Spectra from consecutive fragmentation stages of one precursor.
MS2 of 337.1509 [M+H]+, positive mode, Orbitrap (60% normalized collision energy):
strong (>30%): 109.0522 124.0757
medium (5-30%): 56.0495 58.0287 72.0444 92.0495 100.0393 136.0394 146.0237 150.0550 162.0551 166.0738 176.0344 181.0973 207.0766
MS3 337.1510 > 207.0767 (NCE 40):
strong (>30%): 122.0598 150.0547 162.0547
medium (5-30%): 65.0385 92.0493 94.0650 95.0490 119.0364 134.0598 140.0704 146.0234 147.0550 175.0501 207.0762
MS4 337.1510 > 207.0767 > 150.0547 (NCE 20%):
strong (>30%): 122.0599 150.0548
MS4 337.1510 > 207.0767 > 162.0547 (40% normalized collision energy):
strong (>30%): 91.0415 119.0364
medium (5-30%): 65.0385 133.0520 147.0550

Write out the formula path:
C15H21N4O5+ -(C5H10N2O2)-> C10H11N2O3+ -(C2H3NO)-> C8H8NO2+
C15H21N4O5+ -(C5H10N2O2)-> C10H11N2O3+ -(CH3NO)-> C9H8NO2+
Top-ranked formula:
C15H20N4O5
What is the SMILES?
CNC(=O)c1ccc(OC)c(NC(=O)CNC(=O)CNC(C)=O)c1
